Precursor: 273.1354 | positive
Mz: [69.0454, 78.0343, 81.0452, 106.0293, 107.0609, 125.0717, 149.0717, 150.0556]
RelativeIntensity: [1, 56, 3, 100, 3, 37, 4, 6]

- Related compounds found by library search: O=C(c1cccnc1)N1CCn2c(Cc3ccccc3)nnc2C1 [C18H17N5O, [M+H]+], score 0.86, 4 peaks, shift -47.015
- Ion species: [M+H]+
- Formula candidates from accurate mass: C8H22Cl2N6 (-0.6 ppm), C14H16N4O2 (+2.9 ppm), C12H21N2O3P (-3.1 ppm), C14H24OS2 (+4.7 ppm), C10H22ClFN2O3 (-8.0 ppm); 19 CHNOPSFCl formulas within 10 ppm
- Give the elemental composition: C14H16N4O2
- What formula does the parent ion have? C14H17N4O2+
- Annotation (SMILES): O=C(c1cccnc1)N1CCOC(Cn2cccn2)C1
- Which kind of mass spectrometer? Bruker timsTOF Pro 2
- CE: 40 eV
- Collision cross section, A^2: 159.0
